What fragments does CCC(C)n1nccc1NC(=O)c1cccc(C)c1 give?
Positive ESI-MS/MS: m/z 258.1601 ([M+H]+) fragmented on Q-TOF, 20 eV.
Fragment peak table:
m/z=110.0353, i=3, ion=C4H4N3O+ / m/z=119.0496, i=8, ion=C8H7O+ / m/z=184.0872, i=28, ion=C11H10N3+ / m/z=202.0982, i=100, ion=C11H12N3O+ / m/z=258.1604, i=3, ion=C15H20N3O+
Collision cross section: 165.5
